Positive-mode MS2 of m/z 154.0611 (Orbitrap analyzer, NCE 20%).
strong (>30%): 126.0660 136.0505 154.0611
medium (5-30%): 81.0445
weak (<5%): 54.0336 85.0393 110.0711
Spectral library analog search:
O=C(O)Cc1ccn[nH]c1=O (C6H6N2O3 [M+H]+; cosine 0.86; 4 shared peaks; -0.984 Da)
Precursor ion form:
[M+H]+
Neutral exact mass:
153.0538
What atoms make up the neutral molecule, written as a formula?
C6H7N3O2
Detected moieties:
carboxylic acid
Any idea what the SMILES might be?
CNc1cnc(C(=O)O)cn1
